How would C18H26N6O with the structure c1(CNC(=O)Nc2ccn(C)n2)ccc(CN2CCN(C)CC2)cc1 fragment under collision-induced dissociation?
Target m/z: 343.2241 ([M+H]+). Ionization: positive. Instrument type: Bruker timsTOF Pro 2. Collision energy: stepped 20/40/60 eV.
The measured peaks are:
mz | Abund | annotation
243.124 | 1000 | C13H15N4O+
120.081 | 975 | C8H10N+
343.224 | 768 | C18H27N6O+
124.051 | 535 | C5H6N3O+
93.070 | 424 | C7H9+
91.054 | 310 | C7H7+
203.154 | 293 | C13H19N2+
220.181 | 270 | C13H22N3+
98.072 | 265 | C4H8N3+
119.073 | 263 | C8H9N+
77.038 | 155 | C6H5+
111.092 | 73 | C6H11N2+
Ion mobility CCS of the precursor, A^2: 187.1
